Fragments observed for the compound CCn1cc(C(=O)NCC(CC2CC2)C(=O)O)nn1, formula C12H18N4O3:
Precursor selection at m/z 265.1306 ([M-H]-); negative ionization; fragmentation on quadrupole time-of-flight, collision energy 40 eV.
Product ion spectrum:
strong (>30%): 111.0564 142.0874 [C7H12NO2-]
medium (5-30%): 65.9985 [C3NO-] 82.0178 83.0251 95.0261 [C4H3N2O-] 96.0574 [C4H6N3-] 113.0599 [C6H9O2-] 139.0643 [C5H7N4O-]
weak (<5%): 68.0511 [C4H6N-] 163.0873 191.1171
Collision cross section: 169.7
